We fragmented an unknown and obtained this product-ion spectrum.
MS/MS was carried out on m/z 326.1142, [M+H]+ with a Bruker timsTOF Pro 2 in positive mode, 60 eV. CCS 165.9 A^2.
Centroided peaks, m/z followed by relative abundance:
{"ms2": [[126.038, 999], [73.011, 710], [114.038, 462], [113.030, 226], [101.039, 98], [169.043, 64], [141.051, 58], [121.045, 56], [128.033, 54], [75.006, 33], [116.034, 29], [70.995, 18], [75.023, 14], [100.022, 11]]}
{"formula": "C15H17F2N3OS", "smiles": "c1nc(CCNC(=O)NCCc2cc(F)cc(F)c2)sc1C", "name": "1-[2-(3,5-difluorophenyl)ethyl]-3-[2-(5-methyl-1,3-thiazol-2-yl)ethyl]urea"}
